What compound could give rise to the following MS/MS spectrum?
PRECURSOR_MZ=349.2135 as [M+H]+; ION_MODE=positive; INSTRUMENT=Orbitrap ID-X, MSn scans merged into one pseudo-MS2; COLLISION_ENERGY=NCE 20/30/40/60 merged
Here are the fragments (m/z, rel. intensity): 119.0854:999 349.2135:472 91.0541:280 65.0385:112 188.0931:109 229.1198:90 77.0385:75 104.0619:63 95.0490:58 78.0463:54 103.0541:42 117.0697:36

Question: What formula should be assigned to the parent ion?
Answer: C20H25N6+
Question: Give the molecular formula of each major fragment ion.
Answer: 119.0854 C9H11+, 91.0541 C7H7+, 65.0385 C5H5+
Question: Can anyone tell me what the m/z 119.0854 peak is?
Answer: C9H11+
Question: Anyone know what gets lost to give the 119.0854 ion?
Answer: C11H14N6
Question: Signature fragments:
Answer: 91.0541 = benzyl/tropylium; 77.0385 = phenyl
Question: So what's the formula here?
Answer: C20H24N6
Question: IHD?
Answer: 12
Question: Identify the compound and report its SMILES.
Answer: Cc1ccc(C)c(CN2CCN(c3ccc(-n4cccn4)nn3)CC2)c1
